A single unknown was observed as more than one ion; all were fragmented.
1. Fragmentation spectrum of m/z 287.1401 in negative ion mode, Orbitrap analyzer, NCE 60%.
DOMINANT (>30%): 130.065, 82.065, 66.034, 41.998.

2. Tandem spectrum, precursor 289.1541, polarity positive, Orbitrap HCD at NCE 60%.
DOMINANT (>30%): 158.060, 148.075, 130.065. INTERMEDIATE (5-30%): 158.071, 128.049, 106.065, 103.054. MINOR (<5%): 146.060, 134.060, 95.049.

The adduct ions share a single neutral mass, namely 288.1474 from 287.1401 as [M-H]-; 288.1468 from 289.1541 as [M+H]+.
Q: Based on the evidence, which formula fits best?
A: C16H20N2O3
Q: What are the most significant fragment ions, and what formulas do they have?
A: from the [M+H]+ precursor, 158.060 C10H8NO+; 130.065 C9H8N+; 128.049 C9H6N+; 106.065 C7H8N+; 95.049 C6H7O+
Q: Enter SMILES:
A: CC(C)CC(NC(=O)c1ccc2ccn(C)c2c1)C(=O)O
